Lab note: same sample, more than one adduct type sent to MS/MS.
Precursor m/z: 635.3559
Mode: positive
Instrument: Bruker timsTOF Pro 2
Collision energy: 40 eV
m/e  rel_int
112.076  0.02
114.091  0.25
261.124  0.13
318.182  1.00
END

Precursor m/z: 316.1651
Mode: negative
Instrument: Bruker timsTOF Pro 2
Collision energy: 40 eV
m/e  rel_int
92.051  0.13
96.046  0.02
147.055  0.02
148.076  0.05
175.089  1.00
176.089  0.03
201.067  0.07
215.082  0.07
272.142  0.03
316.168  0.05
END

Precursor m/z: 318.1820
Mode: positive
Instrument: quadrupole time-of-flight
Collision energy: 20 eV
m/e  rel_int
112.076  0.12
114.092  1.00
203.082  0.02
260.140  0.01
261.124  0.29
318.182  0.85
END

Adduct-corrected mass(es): 317.1743 from 635.3559 as [2M+H]+; 317.1724 from 316.1651 as [M-H]-; 317.1747 from 318.1820 as [M+H]+.
Question: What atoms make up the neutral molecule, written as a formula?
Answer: C17H23N3O3
Question: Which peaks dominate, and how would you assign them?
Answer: from the [M-H]- precursor, 215.082 C12H11N2O2-, 201.067 C11H9N2O2-, 175.089 C10H11N2O-, 148.076 C9H10NO-, 92.051 C6H6N-
Question: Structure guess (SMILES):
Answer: c1ccc(C(=O)NC2CC2)cc1NC(=O)CN1CCOC(C)C1
